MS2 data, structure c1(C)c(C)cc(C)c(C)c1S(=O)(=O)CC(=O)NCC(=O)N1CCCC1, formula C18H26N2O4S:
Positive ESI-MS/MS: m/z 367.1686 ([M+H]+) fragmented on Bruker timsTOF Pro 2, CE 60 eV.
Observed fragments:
Large (30-100%) at m/z 133.102, 119.086, 105.071, 84.081, 72.081.
Medium (5-30%) at m/z 147.118, 129.103, 127.087, 118.077, 117.070, 115.055, 112.076, 99.092, 93.070, 91.055, 70.066.
Ion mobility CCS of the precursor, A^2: 189.3
